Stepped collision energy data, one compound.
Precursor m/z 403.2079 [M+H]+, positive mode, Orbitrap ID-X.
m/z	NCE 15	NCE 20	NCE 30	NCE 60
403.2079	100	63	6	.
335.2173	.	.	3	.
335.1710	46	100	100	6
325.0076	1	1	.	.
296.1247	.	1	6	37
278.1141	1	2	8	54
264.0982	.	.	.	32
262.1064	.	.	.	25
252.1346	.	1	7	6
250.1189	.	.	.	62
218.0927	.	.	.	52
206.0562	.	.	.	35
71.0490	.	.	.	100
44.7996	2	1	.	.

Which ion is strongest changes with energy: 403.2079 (C19H27N6O4+) at the low end, 71.0490 (C4H7O+) at the high end.
Composition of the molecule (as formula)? C19H26N6O4. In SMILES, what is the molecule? COCCCn1c(C(=O)NCCCn2ccnc2)cc2c(=O)n(C)c(=O)n(C)c21.
